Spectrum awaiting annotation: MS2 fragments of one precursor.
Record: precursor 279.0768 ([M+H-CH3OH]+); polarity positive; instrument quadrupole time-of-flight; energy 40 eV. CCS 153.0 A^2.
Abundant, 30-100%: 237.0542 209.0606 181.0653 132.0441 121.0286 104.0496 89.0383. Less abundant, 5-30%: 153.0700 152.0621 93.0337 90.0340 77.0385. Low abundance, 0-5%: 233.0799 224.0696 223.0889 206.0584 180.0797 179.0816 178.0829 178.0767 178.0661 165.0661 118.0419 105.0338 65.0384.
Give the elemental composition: C17H14N2O4
Structure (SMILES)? COC(=O)c1ccccc1COc1ccccc1-c1nnco1
Identify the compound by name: methyl 2-{[2-(1,3,4-oxadiazol-2-yl)phenoxy]methyl}benzoate
